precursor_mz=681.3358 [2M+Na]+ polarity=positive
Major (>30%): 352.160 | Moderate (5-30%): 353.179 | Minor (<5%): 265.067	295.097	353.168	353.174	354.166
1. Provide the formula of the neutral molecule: C18H23N3O3
2. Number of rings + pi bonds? 9
3. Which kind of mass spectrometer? Bruker timsTOF Pro 2
4. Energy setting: 20 eV
5. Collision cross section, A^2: 258.8
